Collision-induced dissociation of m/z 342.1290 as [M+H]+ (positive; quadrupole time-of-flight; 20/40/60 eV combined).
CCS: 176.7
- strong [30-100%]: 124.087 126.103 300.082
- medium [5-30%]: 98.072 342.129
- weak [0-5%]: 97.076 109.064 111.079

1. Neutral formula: C15H20FN3O3S
2. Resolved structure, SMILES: CCc1cc(NS(=O)(=O)c2cc(F)ccc2OC(C)C)n(C)n1
3. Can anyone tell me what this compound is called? N-(3-ethyl-1-methyl-1H-pyrazol-5-yl)-5-fluoro-2-(propan-2-yloxy)benzene-1-sulfonamide
